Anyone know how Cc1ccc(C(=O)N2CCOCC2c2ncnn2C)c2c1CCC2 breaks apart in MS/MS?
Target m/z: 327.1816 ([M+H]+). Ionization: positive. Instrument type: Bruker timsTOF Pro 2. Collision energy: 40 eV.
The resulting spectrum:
91.055 80
115.055 20
116.062 51
129.070 33
131.086 348
159.081 999
